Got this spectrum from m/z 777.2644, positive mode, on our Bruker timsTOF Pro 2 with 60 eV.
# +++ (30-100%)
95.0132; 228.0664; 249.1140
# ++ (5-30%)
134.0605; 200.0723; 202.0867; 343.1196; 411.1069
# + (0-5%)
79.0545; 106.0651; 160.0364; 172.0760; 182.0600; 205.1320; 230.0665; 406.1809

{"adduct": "[2M+H]+", "formula": "C20H16N6O3", "fragments": "228.0664 C13H10NO3+, 202.0867 C12H12NO2+, 172.0760 C11H10NO+, 134.0605 C8H8NO+, 95.0132 C5H3O2+", "smiles": "Cc1ccc(C(=O)Nc2cccc(-n3cnnn3)c2)cc1NC(=O)c1ccco1"}
